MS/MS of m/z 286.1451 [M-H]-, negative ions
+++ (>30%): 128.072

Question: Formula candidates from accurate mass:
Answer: C17H21NO3 (+0.8 ppm), C12H24F3NOS (-2.4 ppm), C14H22FNO4 (-3.2 ppm), C12H21F4NO2 (+5.3 ppm), C11H23F2NO5 (-7.1 ppm); 16 CHNOPSFCl formulas within 10 ppm
Question: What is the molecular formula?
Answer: C17H21NO3
Question: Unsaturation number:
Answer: 8
Question: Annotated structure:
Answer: O=C(O)C1CCCN(C(=O)C2CCCc3ccccc32)C1
Question: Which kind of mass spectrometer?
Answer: Bruker timsTOF Pro 2
Question: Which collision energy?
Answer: 60 eV
Question: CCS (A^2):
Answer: 182.2
